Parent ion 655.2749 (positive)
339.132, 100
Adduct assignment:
[2M+Na]+
Best-fit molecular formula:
C17H20N2O4
Instrument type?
Bruker timsTOF Pro 2
CE:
40 eV
Collision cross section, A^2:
261.4
